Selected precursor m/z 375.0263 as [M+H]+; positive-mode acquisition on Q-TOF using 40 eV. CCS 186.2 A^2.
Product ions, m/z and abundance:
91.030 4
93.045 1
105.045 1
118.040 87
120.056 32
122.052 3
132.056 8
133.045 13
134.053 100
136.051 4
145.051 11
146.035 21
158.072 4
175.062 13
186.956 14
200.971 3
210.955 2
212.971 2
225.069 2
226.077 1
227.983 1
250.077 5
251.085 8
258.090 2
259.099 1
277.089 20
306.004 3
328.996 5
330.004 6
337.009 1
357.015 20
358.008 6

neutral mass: 374.0179
formula: C16H12BrFN4O
fragments: 357.015 C16H11BrFN4+; 277.089 C16H10FN4+; 186.956 C7H5BrF+; 146.035 C7H4N3O+; 134.053 C9H7F+; 133.045 C9H6F+; 120.056 C6H6N3+; 118.040 C6H4N3+
smiles: C1(NC(=O)c2nccn3ccnc23)CC1c1ccc(Br)c(F)c1
